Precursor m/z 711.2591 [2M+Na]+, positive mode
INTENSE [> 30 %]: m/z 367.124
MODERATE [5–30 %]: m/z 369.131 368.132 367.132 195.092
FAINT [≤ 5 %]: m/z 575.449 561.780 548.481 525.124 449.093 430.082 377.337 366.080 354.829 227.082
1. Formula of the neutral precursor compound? C16H19F3N2O3
2. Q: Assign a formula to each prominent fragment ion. 195.092 C13H11N2+
3. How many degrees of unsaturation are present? 7
4. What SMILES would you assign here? CC(NC(=O)NC1C=CC(CO)C1)c1ccc(OC(F)(F)F)cc1
5. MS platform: Bruker timsTOF Pro 2
6. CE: 60 eV
7. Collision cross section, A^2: 247.4
